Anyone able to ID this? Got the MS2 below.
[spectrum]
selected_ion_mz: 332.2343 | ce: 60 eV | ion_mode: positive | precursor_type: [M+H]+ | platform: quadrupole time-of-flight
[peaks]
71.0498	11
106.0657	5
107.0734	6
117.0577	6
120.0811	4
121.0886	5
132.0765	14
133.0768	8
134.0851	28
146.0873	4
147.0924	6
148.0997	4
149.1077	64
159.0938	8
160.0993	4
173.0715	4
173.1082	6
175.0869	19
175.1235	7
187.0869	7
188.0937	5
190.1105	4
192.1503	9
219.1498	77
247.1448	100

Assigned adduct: [M+H]+. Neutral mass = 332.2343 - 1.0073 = 331.2270 Da.
13 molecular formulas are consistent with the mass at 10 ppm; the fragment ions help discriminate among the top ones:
C19H29N3O2 +3.2 ppm, 89%
C14H30ClN7 +5.7 ppm, 55%
C12H26FN9O +7.8 ppm, 60%
C19H29N3O2 (+3.2 ppm, RDBE 7) gives the best fit to the product ions.
Annotated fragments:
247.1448 C14H19N2O2+, loss of C5H11N
219.1498 C13H19N2O+, loss of C6H11NO
192.1503 C11H18N3+, loss of C8H12O2
175.0869 C10H11N2O+, loss of C9H19NO
149.1077 C9H13N2+, loss of C10H17NO2
134.0851 C8H10N2+, loss of C11H20NO2
71.0498 C4H7O+, loss of C15H23N3O
Best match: Cc1cc(NC(=O)C2CCCO2)cc(N2CCN(C(C)C)CC2)c1 [C19H29N3O2]
